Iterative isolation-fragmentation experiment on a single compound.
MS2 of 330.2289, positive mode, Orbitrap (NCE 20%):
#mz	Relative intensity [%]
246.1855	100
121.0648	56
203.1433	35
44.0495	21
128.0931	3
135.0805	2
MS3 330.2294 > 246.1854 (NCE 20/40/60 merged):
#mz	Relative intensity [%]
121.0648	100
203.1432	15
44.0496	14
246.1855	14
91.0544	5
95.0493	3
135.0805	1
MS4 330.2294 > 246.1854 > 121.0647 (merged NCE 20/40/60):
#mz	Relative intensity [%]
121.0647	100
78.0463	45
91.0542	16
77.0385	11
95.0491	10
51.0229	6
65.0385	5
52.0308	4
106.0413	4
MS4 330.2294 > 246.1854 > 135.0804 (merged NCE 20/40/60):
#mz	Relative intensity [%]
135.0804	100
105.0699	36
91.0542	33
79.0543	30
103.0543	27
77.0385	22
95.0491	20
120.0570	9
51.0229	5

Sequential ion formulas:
C18H28N5O+ -(C2H4N4)-> C16H24NO+ -(C8H15N)-> C8H9O+
C18H28N5O+ -(C2H4N4)-> C16H24NO+ -(C7H13N)-> C9H11O+
ADDUCT: [M+H]+
FORMULA: C18H27N5O
SMILES: COc1ccc(C2(CNC(C)c3nnnn3C)CCCCC2)cc1
